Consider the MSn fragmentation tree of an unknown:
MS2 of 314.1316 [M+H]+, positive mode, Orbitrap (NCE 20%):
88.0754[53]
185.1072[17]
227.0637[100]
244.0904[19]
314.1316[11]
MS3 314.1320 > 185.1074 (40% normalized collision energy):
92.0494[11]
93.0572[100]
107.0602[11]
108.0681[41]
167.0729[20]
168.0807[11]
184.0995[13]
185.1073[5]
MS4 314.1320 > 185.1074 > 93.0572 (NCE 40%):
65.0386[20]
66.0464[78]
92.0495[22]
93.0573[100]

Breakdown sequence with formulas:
C17H20N3OS+ -(C5H7NOS)-> C12H13N2+ -(C6H6N)-> C6H7N+
Q: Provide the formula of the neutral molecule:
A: C17H19N3OS
Q: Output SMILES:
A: CC(C)C(=O)NC(=S)Nc1ccc(Nc2ccccc2)cc1
